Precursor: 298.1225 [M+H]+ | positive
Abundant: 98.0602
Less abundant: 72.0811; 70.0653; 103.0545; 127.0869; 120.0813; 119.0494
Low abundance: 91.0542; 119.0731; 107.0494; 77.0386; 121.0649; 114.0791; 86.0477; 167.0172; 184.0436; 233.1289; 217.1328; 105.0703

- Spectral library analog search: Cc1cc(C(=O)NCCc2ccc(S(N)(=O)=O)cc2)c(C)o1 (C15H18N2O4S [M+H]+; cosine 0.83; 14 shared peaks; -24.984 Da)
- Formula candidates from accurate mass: C13H19N3O3S (+1.7 ppm), C10H17F6NO2 (-3.8 ppm), C16H15F4N (+3.9 ppm), C10H18ClF2N5O (-5.3 ppm), C14H20NO4P (+7.5 ppm); 32 CHNOPSFCl formulas within 10 ppm
- Suggest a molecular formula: C13H19N3O3S
- Which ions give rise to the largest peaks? 98.0602 C5H8NO+, 72.0811 C4H10N+, 70.0653 C4H8N+
- how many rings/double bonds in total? 6
- Structure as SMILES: NS(=O)(=O)c1ccc(CCNC(=O)N2CCCC2)cc1
- Can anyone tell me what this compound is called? N-[2-(4-sulfamoylphenyl)ethyl]pyrrolidine-1-carboxamide
- Instrument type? Bruker timsTOF Pro 2
- Collision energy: 40 eV
- CCS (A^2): 162.3
